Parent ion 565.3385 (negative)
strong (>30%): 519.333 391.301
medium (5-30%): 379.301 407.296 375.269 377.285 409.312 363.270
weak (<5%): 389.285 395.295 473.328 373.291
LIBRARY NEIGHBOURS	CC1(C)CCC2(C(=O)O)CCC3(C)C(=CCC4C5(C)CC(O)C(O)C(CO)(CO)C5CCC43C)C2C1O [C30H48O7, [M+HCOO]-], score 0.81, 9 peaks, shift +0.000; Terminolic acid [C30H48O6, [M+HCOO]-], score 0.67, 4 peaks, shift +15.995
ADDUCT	[M+HCOO]-
FORMULA	C30H48O7
PRECURSOR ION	C31H49O9-
FRAGMENTS	519.333 C30H47O7-, 409.312 C28H41O2-, 407.296 C28H39O2-, 379.301 C27H39O-, 377.285 C27H37O-
NEUTRAL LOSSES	CH2O2 (formic acid from the adduct) to 519.333
CLASS	Lipids and lipid-like molecules > Prenol lipids
NP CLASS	Terpenoids > Triterpenoids
NAME	Platicodigenin
SMILES	CC1(C)CCC2(C(=O)O)C(O)CC3(C)C(=CCC4C5(C)CC(O)C(O)C(CO)(CO)C5CCC43C)C2C1
REPORTED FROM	Platycodon grandiflorus
INSTRUMENT	Orbitrap ID-X
COLLISION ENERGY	merged NCE 15/20/60
